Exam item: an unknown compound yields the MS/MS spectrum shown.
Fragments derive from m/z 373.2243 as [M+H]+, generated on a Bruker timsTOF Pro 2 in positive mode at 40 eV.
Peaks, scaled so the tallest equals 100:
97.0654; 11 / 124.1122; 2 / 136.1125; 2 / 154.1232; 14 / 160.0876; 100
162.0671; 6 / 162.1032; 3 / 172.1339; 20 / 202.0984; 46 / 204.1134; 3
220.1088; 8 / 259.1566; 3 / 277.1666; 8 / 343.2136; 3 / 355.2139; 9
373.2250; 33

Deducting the [M+H]+ adduct from the precursor gives 373.2243 - 1.0073 = 372.2170 Da.
There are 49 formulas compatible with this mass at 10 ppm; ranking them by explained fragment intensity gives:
C20H28N4O3 +2.4 ppm, 100%
C11H30FN8O3P +2.1 ppm, 97%
C14H29N8O2P +5.1 ppm, 79%
C13H25FN10O2 +6.5 ppm, 76%
Taking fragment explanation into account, C20H28N4O3 ranks highest (+2.4 ppm; RDBE 9).
Peak-by-peak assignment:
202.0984 C11H12N3O+, loss of C9H17NO2
172.1339 C9H18NO2+, loss of C11H11N3O
160.0876 C9H10N3+, loss of C11H19NO3
154.1232 C9H16NO+, loss of C11H13N3O2
97.0654 C6H9O+, loss of C14H20N4O2
Pieces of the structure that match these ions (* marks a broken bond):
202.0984 *C(=O)CCc1c(C)nc2ccnn2c1C
172.1339 *N1CC(C)OC2(CCOCC2)C1
160.0876 *Cc1c(C)nc2ccnn2c1C
97.0654 *CC1(*)CCOCC1
It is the C20H28N4O3 compound drawn as CC1CN(C(=O)CCc2c(C)nc3ccnn3c2C)CC2(CCOCC2)O1.
